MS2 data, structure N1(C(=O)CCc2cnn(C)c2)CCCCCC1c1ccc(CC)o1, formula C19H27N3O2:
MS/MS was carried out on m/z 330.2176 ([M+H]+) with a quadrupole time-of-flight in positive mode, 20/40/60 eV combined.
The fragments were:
>30%: 330.2182 [C19H28N3O2+]	234.1609 [C13H20N3O+]	177.1280 [C12H17O+]	109.0674 [C7H9O+]	98.0975 [C6H12N+]	95.0614 [C5H7N2+]
5-30%: 274.1921 [C16H24N3O+]	194.1550 [C12H20NO+]	154.0983 [C7H12N3O+]	138.1282 [C9H16N+]	137.0719 [C7H9N2O+]	121.1021 [C9H13+]	105.0709 [C8H9+]	79.0555 [C6H7+]
<5%: 91.0554 [C7H7+]	81.0711 [C6H9+]
